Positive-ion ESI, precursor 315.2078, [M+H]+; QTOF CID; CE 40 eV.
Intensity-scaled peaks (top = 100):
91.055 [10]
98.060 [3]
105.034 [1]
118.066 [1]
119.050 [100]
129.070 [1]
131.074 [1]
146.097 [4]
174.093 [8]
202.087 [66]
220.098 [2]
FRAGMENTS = 202.087 C12H12NO2+; 174.093 C11H12NO+; 146.097 C10H12N+; 119.050 C8H7O+; 91.055 C7H7+
FORMULA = C19H26N2O2
SMILES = CCCC1(CNC(=O)c2cccc(CN3CCCC3=O)c2)CC1
